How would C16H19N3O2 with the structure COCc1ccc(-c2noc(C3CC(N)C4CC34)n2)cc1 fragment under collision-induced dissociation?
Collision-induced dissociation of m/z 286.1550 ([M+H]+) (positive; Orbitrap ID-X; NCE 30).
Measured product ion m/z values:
45.0335:10 [C2H5O+] 79.0541:100 [C6H7+] 81.0698:11 [C6H9+] 82.0651:13 [C5H8N+] 89.0386:4 [C7H5+] 95.0491:3 107.0491:10 [C7H7O+] 124.0757:6 131.0604:16 [C8H7N2+] 148.0757:9 163.0867:30 [C9H11N2O+] 180.0811:3 189.0661:43 [C10H9N2O2+] 200.1073:2 209.1077:12 [C14H13N2+] 237.1026:7 [C15H13N2O+] 269.1291:6 [C16H17N2O2+]
